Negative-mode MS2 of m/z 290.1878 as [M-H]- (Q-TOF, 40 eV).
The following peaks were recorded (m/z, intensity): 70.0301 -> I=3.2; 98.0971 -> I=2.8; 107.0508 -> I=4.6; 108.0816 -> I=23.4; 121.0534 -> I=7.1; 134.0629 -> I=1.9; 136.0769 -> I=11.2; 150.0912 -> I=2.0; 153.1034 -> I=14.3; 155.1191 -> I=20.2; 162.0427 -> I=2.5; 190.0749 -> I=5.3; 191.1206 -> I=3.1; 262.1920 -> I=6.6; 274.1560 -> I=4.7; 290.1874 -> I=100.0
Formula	C16H25N3O2
Smiles	CC(C)CN1CCN(C(=O)c2cc[nH]c2C(C)C)CC1=O
